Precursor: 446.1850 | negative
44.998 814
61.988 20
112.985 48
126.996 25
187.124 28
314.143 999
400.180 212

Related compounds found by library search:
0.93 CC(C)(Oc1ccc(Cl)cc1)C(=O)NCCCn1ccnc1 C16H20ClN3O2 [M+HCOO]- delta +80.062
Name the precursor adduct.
[M+HCOO]-
Candidate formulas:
C22H28ClN3O2 (-0.5 ppm), C17H25F2N5O4 (-1.7 ppm), C16H32FNO7S (-3.9 ppm); 40 CHNOPSFCl formulas within 5 ppm
What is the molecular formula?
C22H28ClN3O2
Best-matching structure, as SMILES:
c1cc(N2CCC(CNC(=O)C(C)(C)Oc3ccc(Cl)cc3)CC2)cc(C)n1
Which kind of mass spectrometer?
Orbitrap ID-X
Energy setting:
NCE 20
